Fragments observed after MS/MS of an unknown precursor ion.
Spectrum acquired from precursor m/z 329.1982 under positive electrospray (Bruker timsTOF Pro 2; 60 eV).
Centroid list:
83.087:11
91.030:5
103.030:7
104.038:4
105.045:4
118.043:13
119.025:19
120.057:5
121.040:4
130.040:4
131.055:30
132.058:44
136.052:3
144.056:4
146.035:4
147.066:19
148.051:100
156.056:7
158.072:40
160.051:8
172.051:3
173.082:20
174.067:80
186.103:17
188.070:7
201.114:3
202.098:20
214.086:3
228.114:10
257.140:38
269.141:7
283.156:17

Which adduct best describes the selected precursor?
[M+H]+
Main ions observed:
257.140 C14H17N4O+, 174.067 C9H8N3O+, 158.072 C9H8N3+, 148.051 C7H6N3O+, 132.058 C7H6N3+
Q: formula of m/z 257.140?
C14H17N4O+
Which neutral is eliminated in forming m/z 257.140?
C4H8O
Molecular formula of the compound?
C18H24N4O2
Candidate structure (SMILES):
OC1CCN(c2ccc(-c3noc(CC4CCCC4)n3)cn2)CC1
